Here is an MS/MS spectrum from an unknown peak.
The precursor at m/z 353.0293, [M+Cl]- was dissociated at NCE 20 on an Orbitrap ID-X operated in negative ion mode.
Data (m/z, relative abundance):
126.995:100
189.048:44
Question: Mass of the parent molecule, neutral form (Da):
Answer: 318.0594
Question: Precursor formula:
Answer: C16H15Cl2N2OS-
Question: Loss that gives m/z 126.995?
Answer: C10H11ClN2S
Question: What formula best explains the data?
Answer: C16H15ClN2OS
Question: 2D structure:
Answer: c1ccc2nc(CSCCOc3ccc(Cl)cc3)[nH]c2c1
